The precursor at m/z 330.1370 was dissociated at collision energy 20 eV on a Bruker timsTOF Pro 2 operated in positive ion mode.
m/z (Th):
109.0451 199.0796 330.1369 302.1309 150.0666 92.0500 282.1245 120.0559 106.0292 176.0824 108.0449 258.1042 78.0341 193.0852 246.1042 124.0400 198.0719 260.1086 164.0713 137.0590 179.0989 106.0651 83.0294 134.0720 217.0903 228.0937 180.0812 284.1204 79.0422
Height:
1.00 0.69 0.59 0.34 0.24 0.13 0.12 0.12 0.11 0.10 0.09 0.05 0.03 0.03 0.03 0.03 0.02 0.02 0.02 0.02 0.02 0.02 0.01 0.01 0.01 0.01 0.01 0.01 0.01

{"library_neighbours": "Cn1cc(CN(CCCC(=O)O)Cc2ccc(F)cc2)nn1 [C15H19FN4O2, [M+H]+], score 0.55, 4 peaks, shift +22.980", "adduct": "[M+H]+", "formula": "C16H16FN5O2", "fragments": "109.0451 C7H6F+; 78.0341 C5H4N+", "smiles": "OC(COCc1ccccc1F)Cn1nnnc1-c1ccccn1"}
